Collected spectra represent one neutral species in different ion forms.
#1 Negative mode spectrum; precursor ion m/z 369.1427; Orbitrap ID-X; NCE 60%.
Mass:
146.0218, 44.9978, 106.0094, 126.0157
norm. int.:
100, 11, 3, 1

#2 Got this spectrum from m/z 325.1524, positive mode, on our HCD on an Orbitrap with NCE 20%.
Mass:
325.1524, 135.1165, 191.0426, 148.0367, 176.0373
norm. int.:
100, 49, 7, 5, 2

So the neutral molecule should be 324.1445 from 369.1427 as [M+HCOO]-, 324.1451 from 325.1524 as [M+H]+.
Which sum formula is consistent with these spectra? C17H19F3N2O. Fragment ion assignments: from the [M+HCOO]- precursor, 146.0218 C6H3F3N-. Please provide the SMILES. C1C2CC3CC1CC(NC(=O)Nc1ccc(F)c(F)c1F)(C3)C2.
